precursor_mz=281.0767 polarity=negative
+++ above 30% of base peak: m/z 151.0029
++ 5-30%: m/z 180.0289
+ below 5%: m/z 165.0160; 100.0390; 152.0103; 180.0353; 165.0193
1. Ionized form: [M-H]-
2. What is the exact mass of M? 282.0838
3. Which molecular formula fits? C13H15FN2O2S
4. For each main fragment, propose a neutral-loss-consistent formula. 180.0289 C9H7FNS-, 151.0029 C8H4FS-
5. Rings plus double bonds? 7
6. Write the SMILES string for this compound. CC(O)CNC(=O)NCc1cc2cc(F)ccc2s1
7. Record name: 1-[(5-fluoro-1-benzothiophen-2-yl)methyl]-3-[(2R)-2-hydroxypropyl]urea
8. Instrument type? Bruker timsTOF Pro 2
9. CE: 40 eV
10. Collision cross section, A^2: 158.8
